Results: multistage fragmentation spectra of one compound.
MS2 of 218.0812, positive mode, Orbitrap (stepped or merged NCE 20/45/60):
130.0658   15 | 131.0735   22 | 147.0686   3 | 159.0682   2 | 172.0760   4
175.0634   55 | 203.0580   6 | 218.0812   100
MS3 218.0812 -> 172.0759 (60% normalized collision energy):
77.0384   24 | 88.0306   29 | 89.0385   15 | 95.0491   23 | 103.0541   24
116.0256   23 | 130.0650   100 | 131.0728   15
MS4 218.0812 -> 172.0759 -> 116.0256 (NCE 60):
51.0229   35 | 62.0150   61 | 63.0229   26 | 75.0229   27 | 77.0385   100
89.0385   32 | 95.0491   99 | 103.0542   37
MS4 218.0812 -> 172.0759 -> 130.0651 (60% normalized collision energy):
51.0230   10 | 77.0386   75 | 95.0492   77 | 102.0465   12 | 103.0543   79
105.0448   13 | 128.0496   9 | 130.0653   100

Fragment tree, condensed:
C12H12NO3+ -(CH2O2)-> C11H10NO+ -(C2H2O)-> C9H8N+
1. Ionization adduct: [M+H]+
2. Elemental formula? C12H11NO3
3. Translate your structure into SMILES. COc1ccc2nc(C)cc(C(=O)O)c2c1
4. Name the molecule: 6-methoxy-2-methylquinoline-4-carboxylic acid
